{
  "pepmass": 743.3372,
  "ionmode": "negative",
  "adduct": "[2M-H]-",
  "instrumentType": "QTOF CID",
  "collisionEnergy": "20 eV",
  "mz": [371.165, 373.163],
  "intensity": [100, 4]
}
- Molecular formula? C17H28N2O5S
- Assign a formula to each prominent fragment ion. 371.165 C17H27N2O5S-
